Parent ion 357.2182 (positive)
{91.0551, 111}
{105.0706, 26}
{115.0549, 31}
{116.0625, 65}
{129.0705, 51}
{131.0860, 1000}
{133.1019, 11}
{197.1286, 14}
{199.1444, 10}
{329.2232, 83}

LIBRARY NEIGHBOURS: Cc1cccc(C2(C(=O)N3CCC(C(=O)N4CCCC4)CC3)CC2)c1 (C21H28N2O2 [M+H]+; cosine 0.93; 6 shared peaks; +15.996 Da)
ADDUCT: [M+H]+
FORMULA: C21H28N2O3
GROUPS: amide, benzene ring, piperidine
SMILES: Cc1cccc(C2(C(=O)N3CCC(C4CCC(C(N)=O)O4)CC3)CC2)c1
INSTRUMENT: Bruker timsTOF Pro 2
COLLISION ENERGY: 40 eV
CCS: 182.7
